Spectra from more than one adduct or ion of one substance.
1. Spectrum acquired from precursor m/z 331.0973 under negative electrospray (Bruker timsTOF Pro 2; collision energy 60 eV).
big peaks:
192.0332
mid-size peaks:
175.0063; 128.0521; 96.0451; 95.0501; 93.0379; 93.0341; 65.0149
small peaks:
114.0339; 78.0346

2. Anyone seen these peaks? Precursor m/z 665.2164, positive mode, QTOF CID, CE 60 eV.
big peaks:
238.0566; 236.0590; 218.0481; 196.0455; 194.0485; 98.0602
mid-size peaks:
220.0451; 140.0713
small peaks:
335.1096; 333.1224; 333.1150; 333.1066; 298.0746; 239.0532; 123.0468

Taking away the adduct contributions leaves 332.1046 from 331.0973 as [M-H]-, 332.1046 from 665.2164 as [2M+H]+.
1. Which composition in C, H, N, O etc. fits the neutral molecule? C16H17ClN4O2
2. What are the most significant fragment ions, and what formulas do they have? from the [M-H]- precursor, 192.0332 C9H7ClN3-; 175.0063 C9H4ClN2-; 128.0521 C9H6N-; 96.0451 C5H6NO-; 65.0149 C3HN2-
3. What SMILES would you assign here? O=C(CC1CCCC(=O)N1)Nc1ccn(-c2ccc(Cl)cc2)n1
